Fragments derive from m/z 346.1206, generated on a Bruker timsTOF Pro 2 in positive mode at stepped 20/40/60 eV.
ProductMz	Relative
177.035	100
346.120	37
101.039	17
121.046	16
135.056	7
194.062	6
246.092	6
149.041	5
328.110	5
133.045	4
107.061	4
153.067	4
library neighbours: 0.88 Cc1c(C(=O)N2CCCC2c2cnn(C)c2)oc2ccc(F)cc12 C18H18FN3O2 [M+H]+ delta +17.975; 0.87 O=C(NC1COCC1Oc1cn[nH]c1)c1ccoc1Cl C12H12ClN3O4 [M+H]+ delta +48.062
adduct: [M+H]+
formula: C17H16FN3O4
fragments: 194.062 C10H9FNO2+, 177.035 C10H6FO2+, 121.046 C8H6F+
smiles: Cc1c(C(=O)NC2COCC2Oc2cn[nH]c2)oc2ccc(F)cc12
